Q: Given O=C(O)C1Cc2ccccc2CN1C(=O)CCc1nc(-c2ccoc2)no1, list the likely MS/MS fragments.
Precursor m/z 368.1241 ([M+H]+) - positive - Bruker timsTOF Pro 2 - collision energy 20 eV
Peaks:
"m/z (Th)","norm. int.","annotation"
"120.045","38",""
"132.081","340","C9H10N+"
"133.065","59","C9H9O+"
"135.056","62","C7H7N2O+"
"163.050","412","C8H7N2O2+"
"178.087","159","C10H12NO2+"
"191.046","999","C9H7N2O3+"
"214.086","44","C13H12NO2+"
"260.092","354",""
"322.119","187","C18H16N3O3+"
"350.114","83","C19H16N3O4+"
"368.125","116","C19H18N3O5+"
Ion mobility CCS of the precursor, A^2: 185.0
